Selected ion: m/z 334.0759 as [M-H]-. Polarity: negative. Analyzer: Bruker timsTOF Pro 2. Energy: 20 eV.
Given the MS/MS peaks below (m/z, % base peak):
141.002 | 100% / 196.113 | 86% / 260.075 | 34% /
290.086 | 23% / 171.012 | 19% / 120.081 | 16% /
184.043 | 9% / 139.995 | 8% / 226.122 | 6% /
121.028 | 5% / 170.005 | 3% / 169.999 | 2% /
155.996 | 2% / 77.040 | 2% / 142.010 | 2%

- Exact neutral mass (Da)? 335.0827
- What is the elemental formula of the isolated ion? C16H16NO5S-
- Give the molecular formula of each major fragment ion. 290.086 C15H16NO3S-, 260.075 C14H14NO2S-, 184.043 C8H10NO2S-, 171.012 C7H7O3S-, 141.002 C6H5O2S-, 139.995 C6H4O2S-, 121.028 C7H5O2-, 120.081 C8H10N-
- Propose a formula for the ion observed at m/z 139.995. C6H4O2S-
- Annotated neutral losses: CO2 (carbon dioxide) to 290.086
- What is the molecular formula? C16H17NO5S
- Total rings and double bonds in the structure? 9
- Functional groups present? carboxylic acid; methoxy; aniline nitrogen; sulfonamide; benzene ring
- Please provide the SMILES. COc1ccc(S(=O)(=O)N(C)c2cccc(C)c2)cc1C(=O)O
